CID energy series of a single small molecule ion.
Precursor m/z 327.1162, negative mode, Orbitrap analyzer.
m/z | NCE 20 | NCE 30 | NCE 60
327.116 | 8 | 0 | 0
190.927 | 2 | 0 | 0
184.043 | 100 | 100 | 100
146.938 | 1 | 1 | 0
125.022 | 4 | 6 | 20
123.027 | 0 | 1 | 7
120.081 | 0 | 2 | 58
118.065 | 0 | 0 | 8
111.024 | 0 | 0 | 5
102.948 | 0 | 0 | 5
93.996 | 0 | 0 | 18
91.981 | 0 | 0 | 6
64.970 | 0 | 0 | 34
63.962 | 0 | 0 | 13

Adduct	[M-H]-
Fragments	93.996 CH4NO2S-, 64.970 HO2S-, 63.962 O2S-
Formula	C18H20N2O2S
Smiles	Cc1ccc(S(=O)(=O)N(C)CCc2c[nH]c3ccccc23)cc1
